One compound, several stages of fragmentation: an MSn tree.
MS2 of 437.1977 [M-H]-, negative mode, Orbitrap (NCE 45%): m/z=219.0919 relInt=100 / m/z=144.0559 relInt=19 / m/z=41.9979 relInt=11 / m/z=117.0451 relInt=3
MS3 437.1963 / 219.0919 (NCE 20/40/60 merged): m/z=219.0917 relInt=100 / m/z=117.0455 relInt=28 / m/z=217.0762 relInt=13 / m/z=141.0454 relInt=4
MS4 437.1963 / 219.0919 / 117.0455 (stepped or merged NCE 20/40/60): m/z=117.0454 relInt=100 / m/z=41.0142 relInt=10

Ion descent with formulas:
C27H25N4O2-, minus C12H14N2O2 gives C15H11N2-, minus C8H6 gives C7H5N2-
Q: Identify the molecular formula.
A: C27H26N4O2
Q: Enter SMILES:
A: COCCn1cc(C(=O)NC(Cc2ccccc2)c2nc3ccccc3[nH]2)c2ccccc21
